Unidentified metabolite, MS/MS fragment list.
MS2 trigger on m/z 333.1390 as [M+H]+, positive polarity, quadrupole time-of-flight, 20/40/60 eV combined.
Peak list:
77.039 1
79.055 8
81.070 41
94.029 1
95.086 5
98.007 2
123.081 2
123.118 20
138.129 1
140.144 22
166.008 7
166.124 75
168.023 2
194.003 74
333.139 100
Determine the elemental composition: C16H20N4O2S. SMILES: CC1CC2CCCCC2N1C(=O)Nc1nnc(-c2ccco2)s1. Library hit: N-[5-(furan-2-yl)-1,3,4-thiadiazol-2-yl]-2-methyl-octahydro-1H-indole-1-carboxamide.
